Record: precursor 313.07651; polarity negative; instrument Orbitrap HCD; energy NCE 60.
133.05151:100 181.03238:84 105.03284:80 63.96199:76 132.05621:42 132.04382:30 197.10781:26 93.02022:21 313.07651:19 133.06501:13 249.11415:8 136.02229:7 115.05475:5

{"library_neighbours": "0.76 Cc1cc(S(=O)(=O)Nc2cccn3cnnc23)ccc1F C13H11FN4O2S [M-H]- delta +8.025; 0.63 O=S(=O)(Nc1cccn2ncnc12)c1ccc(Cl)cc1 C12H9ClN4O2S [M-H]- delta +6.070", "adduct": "[M-H]-", "candidate_formulas": "C9H13F3N4O5 (-0.1 ppm), C15H14N4O2S (+0.1 ppm), C14H16ClFN2O3 (+1.4 ppm), C10H17F2N2O5P (-1.7 ppm), C10H18O11 (-3.6 ppm); 28 CHNOPSFCl formulas within 5 ppm", "formula": "C15H14N4O2S", "name": "N-{[1,2,4]TRIAZOLO[4,3-A]PYRIDIN-8-YL}-2,3-DIHYDRO-1H-INDENE-5-SULFONAMIDE", "smiles": "O=S(=O)(Nc1cccn2cnnc12)c1ccc2c(c1)CCC2"}
